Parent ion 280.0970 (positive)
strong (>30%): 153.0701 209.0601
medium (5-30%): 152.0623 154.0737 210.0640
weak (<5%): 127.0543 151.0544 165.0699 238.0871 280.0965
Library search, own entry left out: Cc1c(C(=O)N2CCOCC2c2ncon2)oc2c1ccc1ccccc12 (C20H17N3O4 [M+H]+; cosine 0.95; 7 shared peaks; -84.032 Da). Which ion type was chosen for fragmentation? [M+H-CH3OH]+. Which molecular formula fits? C18H17NO4. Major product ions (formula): 209.0601 C14H9O2+, 153.0701 C12H9+, 152.0623 C12H8+. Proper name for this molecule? methyl 3-({3-methylnaphtho[1,2-b]furan-2-yl}formamido)propanoate. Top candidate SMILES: COC(=O)CCNC(=O)c1oc2c(ccc3ccccc32)c1C. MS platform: Bruker timsTOF Pro 2. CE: 20/40/60 eV combined. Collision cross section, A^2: 163.3.
